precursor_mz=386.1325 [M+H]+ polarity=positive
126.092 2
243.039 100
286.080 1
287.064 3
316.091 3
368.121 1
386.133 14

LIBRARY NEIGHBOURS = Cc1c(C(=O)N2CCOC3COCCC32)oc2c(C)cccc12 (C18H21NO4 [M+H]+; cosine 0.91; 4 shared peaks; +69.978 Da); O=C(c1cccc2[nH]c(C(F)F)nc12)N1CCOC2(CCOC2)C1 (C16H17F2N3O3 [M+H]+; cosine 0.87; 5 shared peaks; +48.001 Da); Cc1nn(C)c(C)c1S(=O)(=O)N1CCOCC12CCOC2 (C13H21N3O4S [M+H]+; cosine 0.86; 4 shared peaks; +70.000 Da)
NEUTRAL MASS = 385.1249
CANDIDATE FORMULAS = C17H18F3N3O4 (+0.7 ppm), C22H21ClFNO2 (+1.9 ppm), C13H25Cl2N5O4 (-8.1 ppm); 122 CHNOPSFCl formulas within 10 ppm
FORMULA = C17H18F3N3O4
FRAGMENTS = 243.039 C10H6F3N2O2+
SMILES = O=C(c1ccc2c(c1)[nH]c(=O)n2CC(F)(F)F)N1CCOC(C2(O)CC2)C1
INSTRUMENT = Bruker timsTOF Pro 2
COLLISION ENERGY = 20 eV
CCS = 188.9
